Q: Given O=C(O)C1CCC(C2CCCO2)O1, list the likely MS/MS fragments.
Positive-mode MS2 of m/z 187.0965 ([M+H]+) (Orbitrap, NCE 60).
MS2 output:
M/Z:
97.0644 95.0488 81.0695 79.0539 71.0488 67.0539 57.0332 55.0540 55.0176 43.0540 43.0177 41.0384
abundance:
0.56 0.09 0.07 0.15 0.28 0.16 0.15 0.12 1.00 0.08 0.11 0.10
ann:
[C6H9O+] [C6H7O+] [C6H9+] [C6H7+] [C4H7O+] [C5H7+] [C3H5O+] [C4H7+] [C3H3O+] [C3H7+] [C2H3O+] [C3H5+]
